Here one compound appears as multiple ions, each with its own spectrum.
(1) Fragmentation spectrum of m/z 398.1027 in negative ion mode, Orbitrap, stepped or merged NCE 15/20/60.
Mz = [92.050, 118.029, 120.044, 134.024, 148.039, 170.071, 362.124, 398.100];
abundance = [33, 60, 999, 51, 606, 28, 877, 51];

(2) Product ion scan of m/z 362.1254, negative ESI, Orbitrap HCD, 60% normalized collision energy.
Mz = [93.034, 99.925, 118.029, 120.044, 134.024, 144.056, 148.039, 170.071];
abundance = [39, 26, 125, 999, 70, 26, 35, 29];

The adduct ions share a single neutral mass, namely 363.1333 from 398.1027 as [M+Cl]-, 363.1327 from 362.1254 as [M-H]-.
Question: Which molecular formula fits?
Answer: C19H17N5O3
Question: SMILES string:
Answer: Cn1nc(-c2cccnc2)cc1CNC(=O)Cn1c(=O)oc2ccccc21
